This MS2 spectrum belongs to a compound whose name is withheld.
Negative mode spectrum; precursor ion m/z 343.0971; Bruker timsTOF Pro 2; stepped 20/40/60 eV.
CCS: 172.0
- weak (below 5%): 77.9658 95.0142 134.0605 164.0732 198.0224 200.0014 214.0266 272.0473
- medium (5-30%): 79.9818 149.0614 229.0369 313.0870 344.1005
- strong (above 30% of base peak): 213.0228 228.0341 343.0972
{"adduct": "[M-H]-", "formula": "C14H20N2O6S", "smiles": "CONC(=O)CCCNS(=O)(=O)c1ccc2c(c1)OCCCO2"}
